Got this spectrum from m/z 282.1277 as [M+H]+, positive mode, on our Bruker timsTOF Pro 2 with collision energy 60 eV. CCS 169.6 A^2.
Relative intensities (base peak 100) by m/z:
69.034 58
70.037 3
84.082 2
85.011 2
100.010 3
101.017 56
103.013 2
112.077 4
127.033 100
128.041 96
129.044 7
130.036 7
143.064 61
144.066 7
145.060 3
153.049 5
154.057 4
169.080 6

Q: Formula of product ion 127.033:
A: C5H7N2S+
Q: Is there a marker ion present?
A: 84.082 = tetrahydropyridinium (piperidine type)
Q: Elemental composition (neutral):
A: C13H19N3O2S
Q: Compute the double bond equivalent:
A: 6
Q: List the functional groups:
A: amide; lactam; thiazole
Q: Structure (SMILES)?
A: CC1CC(=O)NC(C(=O)Nc2ncc(C(C)C)s2)C1
